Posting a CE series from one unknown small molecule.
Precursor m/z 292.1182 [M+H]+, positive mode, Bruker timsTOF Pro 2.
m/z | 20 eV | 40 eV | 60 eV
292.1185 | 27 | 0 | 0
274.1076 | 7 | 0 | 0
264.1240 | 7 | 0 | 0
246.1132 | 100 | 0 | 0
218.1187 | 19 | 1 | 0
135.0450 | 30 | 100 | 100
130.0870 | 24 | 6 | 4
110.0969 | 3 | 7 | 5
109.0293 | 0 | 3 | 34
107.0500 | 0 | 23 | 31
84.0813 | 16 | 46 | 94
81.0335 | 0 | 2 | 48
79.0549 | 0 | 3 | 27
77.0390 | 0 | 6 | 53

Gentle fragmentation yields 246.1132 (C14H16NO3+) as the main ion, while stronger fragmentation makes 135.0450 (C8H7O2+) the main ion.
{"fragments": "246.1132 C14H16NO3+, 218.1187 C13H16NO2+, 135.0450 C8H7O2+, 130.0870 C6H12NO2+, 109.0293 C6H5O2+, 107.0500 C7H7O+, 84.0813 C5H10N+, 81.0335 C5H5O+", "formula": "C15H17NO5", "smiles": "O=C(O)C1CCCCN1C(=O)C1COc2ccccc2O1"}
